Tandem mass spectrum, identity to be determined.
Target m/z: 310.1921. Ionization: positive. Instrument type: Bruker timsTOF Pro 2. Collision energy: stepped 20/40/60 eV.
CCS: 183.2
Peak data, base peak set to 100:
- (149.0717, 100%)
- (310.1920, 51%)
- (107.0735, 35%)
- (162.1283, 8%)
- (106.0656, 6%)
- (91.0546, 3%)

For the [M+H]+ case the neutral comes to 310.1921 - 1.0073 = 309.1848 Da.
The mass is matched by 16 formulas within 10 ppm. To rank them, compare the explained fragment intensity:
C16H24FN3O2 -1.4 ppm, 100%
C19H23N3O +2.3 ppm, 100%
C16H27N3OS -8.6 ppm, 100%
Rather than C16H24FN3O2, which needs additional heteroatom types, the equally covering C19H23N3O is selected (+2.3 ppm, RDBE 10).
Explained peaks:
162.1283 C11H16N+, loss of C8H8N2O
149.0717 C8H9N2O+, loss of C11H15N
107.0735 C7H9N+, loss of C12H15N2O
106.0656 C7H8N+, loss of C12H16N2O
Substructure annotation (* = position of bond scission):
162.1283 *N1CCC(Cc2ccccc2)C1
149.0717 *C(=O)NCc1ccc(C)nc1
107.0735 *Cc1ccc(C)nc1
106.0656 *Cc1ccc(C)nc1
The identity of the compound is Cc1ccc(CNC(=O)N2CCC(Cc3ccccc3)C2)cn1, formula C19H23N3O.
